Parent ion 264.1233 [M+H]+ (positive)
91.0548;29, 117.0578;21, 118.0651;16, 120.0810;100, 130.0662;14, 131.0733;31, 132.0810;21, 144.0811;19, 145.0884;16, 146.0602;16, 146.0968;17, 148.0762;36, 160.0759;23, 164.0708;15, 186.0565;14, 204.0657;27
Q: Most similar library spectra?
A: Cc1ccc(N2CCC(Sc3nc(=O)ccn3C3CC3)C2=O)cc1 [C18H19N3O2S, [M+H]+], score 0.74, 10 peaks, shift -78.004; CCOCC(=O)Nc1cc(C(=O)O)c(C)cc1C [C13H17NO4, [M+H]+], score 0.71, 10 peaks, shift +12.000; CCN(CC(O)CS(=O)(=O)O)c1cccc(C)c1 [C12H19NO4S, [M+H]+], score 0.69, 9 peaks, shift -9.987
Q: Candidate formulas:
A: C14H17NO4 (+1.0 ppm), C15H13N5 (-4.1 ppm), C8H18N5O3P (+4.9 ppm); 14 CHNOPSFCl formulas within 10 ppm
Q: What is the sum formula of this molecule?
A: C14H17NO4
Q: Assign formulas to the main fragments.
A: 204.0657 C11H10NO3+, 160.0759 C10H10NO+, 148.0762 C9H10NO+, 132.0810 C9H10N+, 131.0733 C9H9N+, 120.0810 C8H10N+, 117.0578 C8H7N+, 91.0548 C7H7+
Q: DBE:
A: 7
Q: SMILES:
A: Cc1c(C(=O)O)cccc1N(C)C(=O)C1CCOC1
Q: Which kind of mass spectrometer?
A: Bruker timsTOF Pro 2
Q: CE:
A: 40 eV
Q: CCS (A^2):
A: 158.1
